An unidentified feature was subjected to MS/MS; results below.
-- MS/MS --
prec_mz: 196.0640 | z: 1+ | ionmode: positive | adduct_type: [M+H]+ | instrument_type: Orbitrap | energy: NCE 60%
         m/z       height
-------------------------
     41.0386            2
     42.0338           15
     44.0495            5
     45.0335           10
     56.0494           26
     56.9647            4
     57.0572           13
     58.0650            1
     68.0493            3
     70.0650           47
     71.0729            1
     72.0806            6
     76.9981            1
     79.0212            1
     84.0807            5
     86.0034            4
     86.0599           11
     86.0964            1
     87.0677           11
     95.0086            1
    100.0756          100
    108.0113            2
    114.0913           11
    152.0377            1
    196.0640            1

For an [M+H]+ ion, the uncharged species has mass 196.0640 - 1.0073 = 195.0567 Da.
How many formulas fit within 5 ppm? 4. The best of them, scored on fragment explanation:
C6H13NO4S +1.0 ppm, 96%
C5H11FN3O2P -2.9 ppm, 93%
C6H11ClFN3O -3.8 ppm, 95%
Top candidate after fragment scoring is C6H13NO4S at +1.0 ppm with RDBE 1.
Fragment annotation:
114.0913 C6H12NO+, loss of H2O3S
100.0756 C5H10NO+, loss of CH4O3S; methylene-morpholinium
87.0677 C4H9NO+, loss of C2H5O3S
86.0599 C4H8NO+, loss of C2H6O3S
70.0650 C4H8N+, loss of C2H6O4S
57.0572 C3H7N+, loss of C3H7O4S
56.0494 C3H6N+, loss of C3H8O4S
45.0335 C2H5O+, loss of C4H9NO3S
42.0338 C2H4N+, loss of C4H10O4S
The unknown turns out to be MES; its formula is C6H13NO4S and its SMILES is O=S(=O)(O)CCN1CCOCC1.
Superclass/class: Organoheterocyclic compounds > Oxazinanes > Morpholines
